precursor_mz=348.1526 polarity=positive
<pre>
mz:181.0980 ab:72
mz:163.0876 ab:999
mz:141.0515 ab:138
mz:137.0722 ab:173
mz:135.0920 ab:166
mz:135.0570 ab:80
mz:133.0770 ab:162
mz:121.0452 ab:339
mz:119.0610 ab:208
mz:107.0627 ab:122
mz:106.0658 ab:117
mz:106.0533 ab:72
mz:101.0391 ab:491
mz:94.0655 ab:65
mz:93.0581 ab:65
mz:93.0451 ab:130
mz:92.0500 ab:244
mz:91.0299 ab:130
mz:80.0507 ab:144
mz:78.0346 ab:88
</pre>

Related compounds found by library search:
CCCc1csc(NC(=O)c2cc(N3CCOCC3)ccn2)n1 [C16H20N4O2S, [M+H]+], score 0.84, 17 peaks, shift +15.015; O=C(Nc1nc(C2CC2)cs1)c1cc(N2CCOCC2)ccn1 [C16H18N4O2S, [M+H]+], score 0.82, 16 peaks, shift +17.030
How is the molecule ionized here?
[M+H]+
State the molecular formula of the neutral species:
C18H19F2N3O2
What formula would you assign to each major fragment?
141.0515 C8H7F2+; 135.0920 C8H11N2+; 121.0452 C8H6F+; 101.0391 C8H5+; 93.0451 C5H5N2+
Product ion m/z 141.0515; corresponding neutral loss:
C10H13N3O2
Any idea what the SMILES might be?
c1(C(=O)NCCc2cc(F)ccc2F)cc(N2CCOCC2)ccn1
Name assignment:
N-[2-(2,5-difluorophenyl)ethyl]-4-(morpholin-4-yl)pyridine-2-carboxamide
Instrument:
Bruker timsTOF Pro 2
Collision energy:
60 eV
Collision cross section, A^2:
179.1
